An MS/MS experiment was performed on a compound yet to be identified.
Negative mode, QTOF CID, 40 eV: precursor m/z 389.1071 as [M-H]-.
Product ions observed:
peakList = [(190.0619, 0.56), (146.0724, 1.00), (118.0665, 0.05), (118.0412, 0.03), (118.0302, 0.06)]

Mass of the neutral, [M-H]- basis: 389.1071 + 1.0073 = 390.1144 Da
A 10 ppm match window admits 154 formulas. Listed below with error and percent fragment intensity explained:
C13H22N6O4S2 0.0 ppm, 100%
C18H16F2N4O4 +1.1 ppm, 100%
C13H14N10O5 -1.2 ppm, 100%
C12H18N6O9 +2.2 ppm, 100%
C19H12F2N8 -2.4 ppm, 100%
Candidates C18H16F2N4O4 and C13H14N10O5 share identical fragment coverage; final call C18H16F2N4O4 (+1.1 ppm, RDBE 12).
Here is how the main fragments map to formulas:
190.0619 C9H8N3O2-, loss of C9H7F2NO2
146.0724 C8H8N3-, loss of C10H7F2NO4
118.0665 C8H8N-, loss of C10H7F2N3O4
118.0302 C7H4NO-, loss of C11H11F2N3O3
Which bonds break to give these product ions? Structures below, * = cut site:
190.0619 *OC(=O)c1ccc2c(c1)nnn2CC
146.0724 *c1ccc2c(c1)nnn2CC
118.0302 *C(=O)Nc1ccccc1*
Structure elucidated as CCn1nnc2cc(C(=O)OCC(=O)Nc3ccccc3OC(F)F)ccc21; its formula is C18H16F2N4O4.
